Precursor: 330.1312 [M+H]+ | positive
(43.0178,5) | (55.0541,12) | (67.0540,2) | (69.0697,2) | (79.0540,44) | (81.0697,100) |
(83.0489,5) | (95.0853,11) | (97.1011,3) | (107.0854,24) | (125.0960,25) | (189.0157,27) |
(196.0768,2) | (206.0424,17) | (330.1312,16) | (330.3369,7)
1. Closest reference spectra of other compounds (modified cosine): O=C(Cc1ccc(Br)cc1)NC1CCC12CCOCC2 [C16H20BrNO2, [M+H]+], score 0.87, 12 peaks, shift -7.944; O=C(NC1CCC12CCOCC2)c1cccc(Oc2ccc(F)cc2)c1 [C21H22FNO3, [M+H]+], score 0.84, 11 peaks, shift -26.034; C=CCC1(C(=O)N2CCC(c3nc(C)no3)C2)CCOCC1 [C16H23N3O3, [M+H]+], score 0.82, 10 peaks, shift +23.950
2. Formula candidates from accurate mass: C16H18F3NO3 (+0.1 ppm), C12H28NO3PS2 (-2.7 ppm), C13H19F4NO4 (-3.3 ppm); 29 CHNOPSFCl formulas within 5 ppm
3. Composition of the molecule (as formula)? C16H18F3NO3
4. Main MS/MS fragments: 206.0424 C8H7F3NO2+, 189.0157 C8H4F3O2+, 125.0960 C8H13O+, 107.0854 C8H11+, 95.0853 C7H11+, 81.0697 C6H9+, 79.0540 C6H7+, 55.0541 C4H7+
5. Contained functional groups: amide, benzene ring, trifluoromethyl
6. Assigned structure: O=C(NC1CCC12CCOCC2)c1cccc(OC(F)(F)F)c1
7. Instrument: Orbitrap ID-X
8. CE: 30% (normalized)
